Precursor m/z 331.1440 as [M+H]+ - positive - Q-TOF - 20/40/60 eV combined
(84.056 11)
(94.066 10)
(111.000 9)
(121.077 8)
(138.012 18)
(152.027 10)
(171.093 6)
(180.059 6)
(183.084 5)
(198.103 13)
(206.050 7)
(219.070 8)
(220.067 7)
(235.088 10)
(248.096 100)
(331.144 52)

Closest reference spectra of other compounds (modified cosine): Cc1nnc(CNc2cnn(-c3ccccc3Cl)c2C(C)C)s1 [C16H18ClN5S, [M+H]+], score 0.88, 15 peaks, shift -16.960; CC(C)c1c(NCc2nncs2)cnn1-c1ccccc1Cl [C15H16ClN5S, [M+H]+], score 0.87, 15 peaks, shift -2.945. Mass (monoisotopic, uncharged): 330.1360. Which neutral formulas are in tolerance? C10H23FN4O5S (-1.8 ppm), C16H19ClN6 (+2.3 ppm), C12H26O8S (+5.7 ppm), C11H19FN8OS (-5.9 ppm); 59 CHNOPSFCl formulas within 10 ppm. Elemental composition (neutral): C16H19ClN6. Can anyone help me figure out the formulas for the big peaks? 248.096 C13H15ClN3+, 198.103 C12H12N3+, 84.056 C3H6N3+. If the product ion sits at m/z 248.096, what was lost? C3H5N3. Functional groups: benzene ring; pyrazole; aryl chloride. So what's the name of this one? 1-(2-chlorophenyl)-N-[(1-methyl-1H-1,2,4-triazol-5-yl)methyl]-5-(propan-2-yl)-1H-pyrazol-4-amine. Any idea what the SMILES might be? Clc1ccccc1-n1ncc(NCc2ncnn2C)c1C(C)C.
